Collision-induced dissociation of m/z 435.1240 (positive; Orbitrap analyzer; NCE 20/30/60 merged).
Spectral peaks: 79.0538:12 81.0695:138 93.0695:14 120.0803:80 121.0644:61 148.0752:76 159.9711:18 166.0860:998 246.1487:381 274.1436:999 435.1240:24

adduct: [M+H]+
formula: C22H24Cl2N2O3
smiles: Clc1ccc(NC(=O)C2CCC(N3C(=O)C4C5CCC(C5)C4C3=O)CC2)cc1Cl
